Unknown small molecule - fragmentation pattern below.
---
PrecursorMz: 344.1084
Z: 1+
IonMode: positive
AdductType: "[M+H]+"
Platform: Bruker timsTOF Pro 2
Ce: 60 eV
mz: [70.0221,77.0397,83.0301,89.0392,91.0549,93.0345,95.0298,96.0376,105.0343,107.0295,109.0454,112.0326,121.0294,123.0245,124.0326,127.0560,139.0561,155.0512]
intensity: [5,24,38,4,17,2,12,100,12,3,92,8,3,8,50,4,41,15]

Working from [M+H]+: M = 344.1084 - 1.0073 = 343.1011 Da.
formula_candidates=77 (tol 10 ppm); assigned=C14H18FN3O4S; error=+2.7 ppm; rdbe=7
Breaking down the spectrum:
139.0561 C8H8FO+, loss of C6H11N3O3S
127.0560 C7H8FO+, loss of C7H11N3O3S
123.0245 C7H4FO+, loss of C7H15N3O3S
109.0454 C7H6F+, loss of C7H13N3O4S; fluorobenzyl
107.0295 C7H4F+, loss of C7H15N3O4S
96.0376 C6H5F+, loss of C8H14N3O4S
95.0298 C6H4F+, loss of C8H15N3O4S
The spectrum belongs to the C14H18FN3O4S compound COc1ccc(S(=O)(=O)Nc2nnc(C(C)(C)C)o2)c(C)c1F.
